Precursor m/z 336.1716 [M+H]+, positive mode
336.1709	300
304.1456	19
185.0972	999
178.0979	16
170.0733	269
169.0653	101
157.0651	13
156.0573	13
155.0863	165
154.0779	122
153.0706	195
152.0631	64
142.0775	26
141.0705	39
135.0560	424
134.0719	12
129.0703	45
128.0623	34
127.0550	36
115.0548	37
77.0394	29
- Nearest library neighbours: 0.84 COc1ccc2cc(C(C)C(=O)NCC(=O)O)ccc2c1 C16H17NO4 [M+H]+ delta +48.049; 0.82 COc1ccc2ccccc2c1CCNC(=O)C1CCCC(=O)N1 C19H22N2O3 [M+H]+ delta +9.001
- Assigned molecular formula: C20H21N3O2
- What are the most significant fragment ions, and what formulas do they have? 185.0972 C13H13O+, 155.0863 C12H11+, 154.0779 C12H10+, 153.0706 C12H9+, 135.0560 C7H7N2O+
- Sum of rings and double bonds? 12
- What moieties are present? amide, methoxy, benzene ring, pyrazole
- In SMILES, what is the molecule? COc1ccc2ccccc2c1CCNC(=O)c1cc2n(n1)CCC2
- Instrument: Bruker timsTOF Pro 2
- CE: 20/40/60 eV combined
- Collision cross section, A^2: 179.4
